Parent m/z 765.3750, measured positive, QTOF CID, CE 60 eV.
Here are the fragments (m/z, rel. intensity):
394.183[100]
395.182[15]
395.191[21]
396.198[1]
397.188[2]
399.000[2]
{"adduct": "[2M+Na]+", "formula": "C17H24F3N5O"}
